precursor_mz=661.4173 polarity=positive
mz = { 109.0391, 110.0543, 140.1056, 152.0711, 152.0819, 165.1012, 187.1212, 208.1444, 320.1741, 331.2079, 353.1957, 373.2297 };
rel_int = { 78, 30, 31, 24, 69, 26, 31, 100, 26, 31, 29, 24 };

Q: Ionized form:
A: [2M+H]+
Q: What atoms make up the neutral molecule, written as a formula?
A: C18H26N4O2
Q: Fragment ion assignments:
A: 208.1444 C11H18N3O+, 152.0819 C7H10N3O+, 109.0391 C5H5N2O+
Q: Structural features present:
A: amide, morpholine, pyrazole
Q: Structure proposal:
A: Cc1c(C(=O)N2CCOCC2c2cccn2C)cnn1C(C)(C)C
Q: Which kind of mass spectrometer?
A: Bruker timsTOF Pro 2
Q: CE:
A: 20/40/60 eV combined
Q: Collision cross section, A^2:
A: 246.3
